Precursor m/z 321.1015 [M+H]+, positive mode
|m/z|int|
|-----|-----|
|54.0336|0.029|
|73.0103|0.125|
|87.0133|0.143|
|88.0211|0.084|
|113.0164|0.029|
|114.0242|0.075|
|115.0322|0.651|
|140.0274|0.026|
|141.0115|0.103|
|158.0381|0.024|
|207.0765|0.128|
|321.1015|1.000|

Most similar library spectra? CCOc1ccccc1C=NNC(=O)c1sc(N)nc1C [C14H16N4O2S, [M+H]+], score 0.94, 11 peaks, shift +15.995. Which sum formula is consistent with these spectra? C14H16N4O3S. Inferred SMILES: COc1cccc(C=NNC(=O)c2sc(N)nc2C)c1OC. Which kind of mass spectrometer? Orbitrap ID-X. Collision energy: stepped or merged NCE 15/20/30/60.
